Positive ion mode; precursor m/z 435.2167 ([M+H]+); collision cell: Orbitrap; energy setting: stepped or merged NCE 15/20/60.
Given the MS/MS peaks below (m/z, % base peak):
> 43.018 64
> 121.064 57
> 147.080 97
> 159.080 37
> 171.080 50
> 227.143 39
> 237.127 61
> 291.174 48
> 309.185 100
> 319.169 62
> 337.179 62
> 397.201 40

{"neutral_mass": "434.2105", "formula": "C24H31FO6", "fragments": "337.179 C22H25O3+; 319.169 C22H23O2+; 309.185 C21H25O2+; 147.080 C10H11O+; 43.018 C2H3O+", "groups": "ester, ketone, alcohol, steroid-type tetracycle", "smiles": "CC(=O)OCC(=O)C1(O)C(C)CC2C3CCC4=CC(=O)C=CC4(C)C3(F)C(O)CC21C", "name": "Dexamethasone acetate"}
